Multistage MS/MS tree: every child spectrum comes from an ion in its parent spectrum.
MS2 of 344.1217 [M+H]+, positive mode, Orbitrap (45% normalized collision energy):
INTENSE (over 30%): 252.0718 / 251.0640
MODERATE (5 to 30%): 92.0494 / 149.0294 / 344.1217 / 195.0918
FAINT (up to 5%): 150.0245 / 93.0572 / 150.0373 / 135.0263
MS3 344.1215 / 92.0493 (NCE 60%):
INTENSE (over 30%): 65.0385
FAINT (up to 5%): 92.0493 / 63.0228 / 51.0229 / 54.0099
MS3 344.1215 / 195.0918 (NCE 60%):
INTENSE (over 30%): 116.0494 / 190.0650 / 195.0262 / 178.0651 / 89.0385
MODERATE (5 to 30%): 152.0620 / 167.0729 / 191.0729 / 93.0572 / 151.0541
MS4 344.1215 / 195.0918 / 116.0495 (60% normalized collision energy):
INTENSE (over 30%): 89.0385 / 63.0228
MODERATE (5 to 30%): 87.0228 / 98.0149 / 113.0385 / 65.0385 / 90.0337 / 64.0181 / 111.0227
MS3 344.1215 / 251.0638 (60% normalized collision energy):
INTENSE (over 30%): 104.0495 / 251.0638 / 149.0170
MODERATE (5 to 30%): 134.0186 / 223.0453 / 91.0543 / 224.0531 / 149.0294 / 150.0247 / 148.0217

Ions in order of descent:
C21H18N3S+, minus C15H12N2S gives C6H6N+
C21H18N3S+, minus C6H7N gives C15H11N2S+
So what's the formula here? C21H17N3S
Assigned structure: c1ccc(N=c2scc(-c3ccccc3)n2Cc2cccnc2)cc1
